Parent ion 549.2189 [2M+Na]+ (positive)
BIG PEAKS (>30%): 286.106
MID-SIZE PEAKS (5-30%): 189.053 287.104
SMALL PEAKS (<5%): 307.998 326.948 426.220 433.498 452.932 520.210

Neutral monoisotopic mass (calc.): 263.1158
Which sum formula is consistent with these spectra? C14H17NO4
Major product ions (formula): 286.106 C14H17NNaO4+
Best-matching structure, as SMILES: CCOc1ccccc1C(=O)N1CCCC1C(=O)O
Instrument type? Bruker timsTOF Pro 2
CE: 40 eV
Collision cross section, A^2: 217.8
